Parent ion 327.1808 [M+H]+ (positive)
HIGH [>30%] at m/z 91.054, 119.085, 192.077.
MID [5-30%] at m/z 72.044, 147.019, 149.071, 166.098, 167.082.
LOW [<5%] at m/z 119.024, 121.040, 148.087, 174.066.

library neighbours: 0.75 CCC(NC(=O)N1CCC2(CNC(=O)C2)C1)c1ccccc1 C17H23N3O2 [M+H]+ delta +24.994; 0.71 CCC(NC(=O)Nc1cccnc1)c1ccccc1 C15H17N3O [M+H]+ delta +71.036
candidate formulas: C18H22N4O2 (-2.3 ppm), C11H19FN10O (+2.4 ppm), C11H22N10S (-4.4 ppm), C12H27ClN4O4 (+4.4 ppm); 17 CHNOPSFCl formulas within 5 ppm
formula: C18H22N4O2
fragments: 192.077 C9H10N3O2+; 166.098 C8H12N3O+; 119.085 C9H11+
smiles: CN(C)C(=O)c1ccnc(NC(=O)NC(C)(C)c2ccccc2)c1
instrument: Orbitrap ID-X
collision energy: NCE 60
